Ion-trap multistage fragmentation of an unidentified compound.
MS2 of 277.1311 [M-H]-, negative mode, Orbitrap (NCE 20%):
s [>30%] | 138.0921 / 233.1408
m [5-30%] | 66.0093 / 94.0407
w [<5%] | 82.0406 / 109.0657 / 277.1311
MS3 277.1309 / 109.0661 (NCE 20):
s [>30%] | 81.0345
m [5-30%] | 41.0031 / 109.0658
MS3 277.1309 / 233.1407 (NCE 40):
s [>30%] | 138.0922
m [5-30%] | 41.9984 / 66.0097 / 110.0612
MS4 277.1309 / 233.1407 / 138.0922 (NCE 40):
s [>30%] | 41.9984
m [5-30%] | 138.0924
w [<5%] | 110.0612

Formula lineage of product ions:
C13H17N4O3-, minus C6H8N4O2 gives C7H9O-
C13H17N4O3-, minus CO2 gives C12H17N4O-, minus C4H5N3 gives C8H12NO-
Formula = C13H18N4O3
Smiles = Cn1ncc(CNC(=O)C2(C(=O)O)CC3(CCC3)C2)n1
